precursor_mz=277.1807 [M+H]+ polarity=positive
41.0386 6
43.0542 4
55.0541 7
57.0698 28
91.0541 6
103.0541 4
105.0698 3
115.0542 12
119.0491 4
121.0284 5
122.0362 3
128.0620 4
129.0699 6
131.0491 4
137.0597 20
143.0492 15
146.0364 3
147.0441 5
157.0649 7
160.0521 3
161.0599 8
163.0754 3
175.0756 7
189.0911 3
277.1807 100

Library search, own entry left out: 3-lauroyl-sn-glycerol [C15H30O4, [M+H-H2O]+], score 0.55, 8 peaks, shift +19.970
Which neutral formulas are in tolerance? C10H24N6OS (+0.7 ppm), C14H25FO4 (-1.0 ppm), C17H24O3 (+3.2 ppm), C15H26F2S (+4.0 ppm)
Top-ranked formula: C17H24O3
Equivalents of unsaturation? 6
Which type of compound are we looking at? Hydroxycinnamic acids and derivatives
Structure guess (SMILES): CCCCCCCC(=O)C=Cc1ccc(O)c(OC)c1
Instrument: Orbitrap ID-X
CE: stepped or merged NCE 20/45/60
